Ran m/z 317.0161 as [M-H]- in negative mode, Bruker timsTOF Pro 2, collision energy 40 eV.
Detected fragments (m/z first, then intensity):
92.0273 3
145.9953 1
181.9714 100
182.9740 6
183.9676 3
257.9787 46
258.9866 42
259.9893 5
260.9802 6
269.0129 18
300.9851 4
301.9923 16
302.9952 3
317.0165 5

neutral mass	318.0230
formula	C15H11ClN2O2S
rdbe	11
name	N-(6-chloro-1,3-benzothiazol-2-yl)-3-methoxybenzamide
smiles	c12cc(Cl)ccc1nc(NC(=O)c1cccc(OC)c1)s2
